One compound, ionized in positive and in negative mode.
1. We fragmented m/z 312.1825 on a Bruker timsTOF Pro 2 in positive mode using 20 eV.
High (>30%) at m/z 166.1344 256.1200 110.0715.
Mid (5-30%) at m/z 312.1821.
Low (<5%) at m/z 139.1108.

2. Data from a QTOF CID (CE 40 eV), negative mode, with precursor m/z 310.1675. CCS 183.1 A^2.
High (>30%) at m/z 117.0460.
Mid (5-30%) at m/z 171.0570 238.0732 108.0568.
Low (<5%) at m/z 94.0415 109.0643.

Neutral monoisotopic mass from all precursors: 311.1752 from 312.1825 as [M+H]+, 311.1748 from 310.1675 as [M-H]-.
formula	C17H21N5O
fragments	from the [M+H]+ precursor, 256.1200 C13H14N5O+, 166.1344 C9H16N3+, 110.0715 C5H8N3+
smiles	CC(Nc1cnn(C(C)(C)C)c1)C(=O)Nc1cccc(C#N)c1
